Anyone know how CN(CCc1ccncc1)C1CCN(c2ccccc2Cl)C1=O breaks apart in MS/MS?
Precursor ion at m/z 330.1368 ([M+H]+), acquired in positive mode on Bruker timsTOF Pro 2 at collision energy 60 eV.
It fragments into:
70.0666, 0.03
72.0824, 0.17
106.0660, 0.10
111.0008, 0.41
117.0581, 0.03
125.0163, 0.03
130.0662, 0.46
138.0112, 1.00
140.0269, 0.12
159.0681, 0.03
164.0272, 0.03
166.0426, 0.11
194.0377, 0.09
209.0847, 0.03
CCS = 173.1
